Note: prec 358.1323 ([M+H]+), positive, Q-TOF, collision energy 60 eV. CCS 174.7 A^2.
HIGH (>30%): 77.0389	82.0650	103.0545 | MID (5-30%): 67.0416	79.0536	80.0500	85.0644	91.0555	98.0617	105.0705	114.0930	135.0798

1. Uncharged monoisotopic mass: 357.1246
2. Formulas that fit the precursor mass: C16H23NO6S (+1.2 ppm), C15H18F3N5S (+4.3 ppm), C15H16ClN9 (+9.3 ppm); 73 CHNOPSFCl formulas within 10 ppm
3. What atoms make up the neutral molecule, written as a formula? C16H23NO6S
4. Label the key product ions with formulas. 114.0930 C6H12NO+; 103.0545 C8H7+; 91.0555 C7H7+; 82.0650 C5H8N+; 77.0389 C6H5+
5. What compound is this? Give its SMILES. C1CCC(COC)(C(=O)O)N1S(=O)(=O)c1ccc(CCOC)cc1
